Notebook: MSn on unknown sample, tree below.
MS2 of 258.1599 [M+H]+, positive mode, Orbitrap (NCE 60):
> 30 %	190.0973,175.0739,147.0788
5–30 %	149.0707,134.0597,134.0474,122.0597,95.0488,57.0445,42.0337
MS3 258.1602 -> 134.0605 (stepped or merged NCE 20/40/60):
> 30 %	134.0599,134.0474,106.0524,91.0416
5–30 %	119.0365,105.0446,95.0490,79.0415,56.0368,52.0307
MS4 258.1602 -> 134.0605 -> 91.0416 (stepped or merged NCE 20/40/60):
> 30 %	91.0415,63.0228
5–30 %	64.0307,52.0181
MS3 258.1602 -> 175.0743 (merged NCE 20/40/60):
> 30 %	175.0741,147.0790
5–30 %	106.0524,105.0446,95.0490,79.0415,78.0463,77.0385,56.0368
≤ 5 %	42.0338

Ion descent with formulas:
C15H20N3O+ -(C6H11)-> C9H9N3O+
FORMULA: C15H19N3O
SMILES: COc1ccc(-c2nc(C)nn2C2CCCC2)cc1
